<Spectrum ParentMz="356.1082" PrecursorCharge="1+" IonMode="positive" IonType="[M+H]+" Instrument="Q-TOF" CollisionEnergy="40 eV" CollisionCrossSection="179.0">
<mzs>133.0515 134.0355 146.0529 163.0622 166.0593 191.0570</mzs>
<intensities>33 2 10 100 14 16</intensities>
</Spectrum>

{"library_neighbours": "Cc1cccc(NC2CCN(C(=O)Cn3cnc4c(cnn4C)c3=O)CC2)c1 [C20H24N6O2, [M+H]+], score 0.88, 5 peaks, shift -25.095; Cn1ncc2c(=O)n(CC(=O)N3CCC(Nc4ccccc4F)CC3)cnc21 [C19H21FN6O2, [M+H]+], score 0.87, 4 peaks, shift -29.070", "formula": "C13H12F3N7O2", "fragments": "191.0570 C8H7N4O2+; 166.0593 C5H7F3N3+; 146.0529 C5H6F2N3+", "smiles": "Cn1nc(C(F)(F)F)cc1NC(=O)Cn1cnc2c(cnn2C)c1=O"}
